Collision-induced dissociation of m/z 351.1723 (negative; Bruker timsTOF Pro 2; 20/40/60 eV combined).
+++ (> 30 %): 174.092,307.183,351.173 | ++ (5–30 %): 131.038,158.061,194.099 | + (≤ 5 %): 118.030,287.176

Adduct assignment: [M-H]-
Molecule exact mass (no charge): 352.1798
Formula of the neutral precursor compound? C18H25FN2O4
What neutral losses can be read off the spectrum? CO2 (carbon dioxide) to 307.183
Report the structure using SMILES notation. CCC(C)C(NC(=O)c1ccc(NC(=O)CC(C)C)c(F)c1)C(=O)O
